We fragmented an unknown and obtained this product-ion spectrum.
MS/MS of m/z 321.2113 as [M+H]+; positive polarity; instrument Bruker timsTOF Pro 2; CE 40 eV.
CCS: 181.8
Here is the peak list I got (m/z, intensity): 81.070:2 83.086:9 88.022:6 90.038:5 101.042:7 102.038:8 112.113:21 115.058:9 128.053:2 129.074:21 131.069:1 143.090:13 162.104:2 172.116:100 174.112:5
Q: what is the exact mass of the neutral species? 320.2035
Precursor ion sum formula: C17H29N4S+
m/z 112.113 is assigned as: C7H14N+
Best-fit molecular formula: C17H28N4S
SMILES: CCC1(CC)CN(Cc2nnc(C3CC3)n2C2CC2)CCS1
